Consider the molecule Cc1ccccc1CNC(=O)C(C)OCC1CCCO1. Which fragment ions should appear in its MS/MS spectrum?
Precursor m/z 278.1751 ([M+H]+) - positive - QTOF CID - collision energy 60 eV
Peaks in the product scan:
MZ: 105.0703,77.0388,79.0542,103.0545
RA: 100,58,37,30
